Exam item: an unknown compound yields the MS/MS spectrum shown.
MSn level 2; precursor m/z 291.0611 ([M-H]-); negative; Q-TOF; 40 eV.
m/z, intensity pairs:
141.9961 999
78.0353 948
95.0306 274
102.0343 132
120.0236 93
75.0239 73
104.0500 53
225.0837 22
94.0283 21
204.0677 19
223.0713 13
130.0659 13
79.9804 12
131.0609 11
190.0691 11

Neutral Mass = 292.0682
Precursor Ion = C14H12FN2O2S-
Fragments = 141.9961 C5H4NO2S-, 120.0236 C7H3FN-, 104.0500 C7H6N-, 102.0343 C7H4N-, 95.0306 C6H4F-, 78.0353 C5H4N-, 75.0239 C6H3-
Formula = C14H13FN2O2S
Rdbe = 9
Groups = sulfonamide, benzene ring, pyridine, aryl fluoride
Smiles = O=S(=O)(NC1(c2ccccc2F)CC1)c1cccnc1
